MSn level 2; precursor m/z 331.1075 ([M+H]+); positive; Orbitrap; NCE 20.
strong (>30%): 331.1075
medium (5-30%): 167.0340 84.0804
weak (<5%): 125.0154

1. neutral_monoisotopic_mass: 330.0996
2. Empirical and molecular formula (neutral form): C15H15ClN6O
3. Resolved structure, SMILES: C1CCCN(c2nc3nonc3nc2Nc2cccc(Cl)c2)C1
